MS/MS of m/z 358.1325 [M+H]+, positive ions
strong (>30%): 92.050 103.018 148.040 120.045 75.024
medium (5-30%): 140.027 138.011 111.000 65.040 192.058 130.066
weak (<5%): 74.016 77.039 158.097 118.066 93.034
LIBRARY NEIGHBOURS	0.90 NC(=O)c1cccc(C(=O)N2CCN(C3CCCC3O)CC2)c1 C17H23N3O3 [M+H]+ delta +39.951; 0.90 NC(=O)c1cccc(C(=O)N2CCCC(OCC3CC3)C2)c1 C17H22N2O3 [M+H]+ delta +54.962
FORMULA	C19H20ClN3O2
PRECURSOR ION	C19H21ClN3O2+
SMILES	C1(CNC(=O)c2cccc(C(N)=O)c2)CCN(c2ccc(Cl)cc2)C1
NAME	N1-{[1-(4-chlorophenyl)pyrrolidin-3-yl]methyl}benzene-1,3-dicarboxamide
INSTRUMENT	Bruker timsTOF Pro 2
COLLISION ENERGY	60 eV
CCS	190.5
